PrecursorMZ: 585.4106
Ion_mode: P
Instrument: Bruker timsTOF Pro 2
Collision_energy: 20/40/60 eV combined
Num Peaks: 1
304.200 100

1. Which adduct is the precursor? [2M+Na]+
2. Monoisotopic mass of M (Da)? 281.2103
3. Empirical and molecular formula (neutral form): C15H27N3O2
4. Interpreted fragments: 304.200 C15H27N3NaO2+
